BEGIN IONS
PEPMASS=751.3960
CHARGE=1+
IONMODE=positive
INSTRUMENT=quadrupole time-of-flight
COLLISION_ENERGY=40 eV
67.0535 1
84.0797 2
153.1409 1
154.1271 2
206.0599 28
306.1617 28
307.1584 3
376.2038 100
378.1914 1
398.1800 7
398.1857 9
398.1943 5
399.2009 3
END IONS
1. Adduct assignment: [2M+H]+
2. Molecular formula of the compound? C23H25N3O2
3. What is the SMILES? CC(C)C(=O)N1CCC(NC(=O)c2ccccc2-c2ccccc2C#N)CC1
